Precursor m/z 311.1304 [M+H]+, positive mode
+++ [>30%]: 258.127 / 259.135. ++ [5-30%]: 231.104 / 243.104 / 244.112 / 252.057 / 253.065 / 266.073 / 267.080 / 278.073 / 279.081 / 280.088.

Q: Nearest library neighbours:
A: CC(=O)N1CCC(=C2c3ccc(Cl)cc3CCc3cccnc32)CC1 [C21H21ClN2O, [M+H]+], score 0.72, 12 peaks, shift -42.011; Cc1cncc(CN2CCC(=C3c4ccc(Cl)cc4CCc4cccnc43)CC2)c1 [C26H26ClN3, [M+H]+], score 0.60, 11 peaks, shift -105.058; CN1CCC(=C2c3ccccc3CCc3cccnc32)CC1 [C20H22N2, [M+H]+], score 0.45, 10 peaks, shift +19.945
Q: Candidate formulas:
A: C19H19ClN2 (-1.8 ppm), C14H16F2N4O2 (-3.3 ppm), C15H20FN2O2P (-4.9 ppm); 19 CHNOPSFCl formulas within 5 ppm
Q: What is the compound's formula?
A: C19H19ClN2
Q: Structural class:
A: Organoheterocyclic compounds > Benzocycloheptapyridines
Q: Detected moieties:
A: secondary amine; benzene ring; pyridine; aryl chloride
Q: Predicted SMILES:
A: Clc1ccc2c(c1)CCc1cccnc1C2=C1CCNCC1
Q: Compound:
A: Desloratadine
Q: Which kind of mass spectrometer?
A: Orbitrap ID-X
Q: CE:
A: 60% (normalized)
